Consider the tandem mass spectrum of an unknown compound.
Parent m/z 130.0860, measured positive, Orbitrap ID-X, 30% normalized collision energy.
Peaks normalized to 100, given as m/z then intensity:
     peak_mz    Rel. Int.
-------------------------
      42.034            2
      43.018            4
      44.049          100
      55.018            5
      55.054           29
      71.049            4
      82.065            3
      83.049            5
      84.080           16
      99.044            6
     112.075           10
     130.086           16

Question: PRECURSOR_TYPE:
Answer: [M+H]+
Question: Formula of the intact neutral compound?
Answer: C6H11NO2
Question: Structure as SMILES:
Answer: CN1CC(CC(=O)O)C1
